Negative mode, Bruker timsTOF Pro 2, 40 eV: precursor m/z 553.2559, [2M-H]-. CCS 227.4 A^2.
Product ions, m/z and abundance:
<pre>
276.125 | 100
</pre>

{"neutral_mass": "277.1314", "formula": "C15H19NO4", "fragments": "276.125 C15H18NO4-", "smiles": "C(=O)(NCC(=O)O)C1(c2ccccc2C)CCOCC1"}
